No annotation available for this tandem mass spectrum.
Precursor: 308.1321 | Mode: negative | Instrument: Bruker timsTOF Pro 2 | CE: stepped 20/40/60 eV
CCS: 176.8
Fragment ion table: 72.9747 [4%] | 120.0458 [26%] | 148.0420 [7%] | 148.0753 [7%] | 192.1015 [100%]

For [M-H]- the neutral molecule weighs 308.1321 + 1.0073 = 309.1394.
Exam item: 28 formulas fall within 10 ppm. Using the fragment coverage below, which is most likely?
C16H23NO3S -1.6 ppm, 100%
C9H20FN7O2S +3.4 ppm, 100%
C12H19N7OS +7.1 ppm, 100%
C16H23NO3S and C12H19N7OS tie on the fragments. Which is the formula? C16H23NO3S (-1.6 ppm, RDBE 6).
Annotated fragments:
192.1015 C11H14NO2-, loss of C5H8OS
148.0753 C9H10NO-, loss of C7H12O2S
148.0420 C8H6NO2-, loss of C8H16OS
120.0458 C7H6NO-, loss of C9H16O2S
72.9747 C2HOS-, loss of C14H21NO2
Cleavage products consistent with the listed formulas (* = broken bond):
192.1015 *CC(=O)NCc1cccc(OCC)c1
148.0753 *NCc1cccc(OCC)c1
148.0420 *Oc1cccc(CNC(*)=O)c1
120.0458 *NCc1cccc(O*)c1
The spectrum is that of 2-(cyclopentanesulfinyl)-N-[(3-ethoxyphenyl)methyl]acetamide, C16H23NO3S, SMILES CCOc1cccc(CNC(=O)CS(=O)C2CCCC2)c1.
